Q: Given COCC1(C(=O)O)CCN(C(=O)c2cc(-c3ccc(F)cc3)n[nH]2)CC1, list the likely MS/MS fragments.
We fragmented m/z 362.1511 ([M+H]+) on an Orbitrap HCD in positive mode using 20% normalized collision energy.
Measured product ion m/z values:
high [over 30%]: [207.056,284.120,316.146,362.150]
mid [5 to 30%]: [96.081,128.107,156.102,174.113,218.073,344.140]
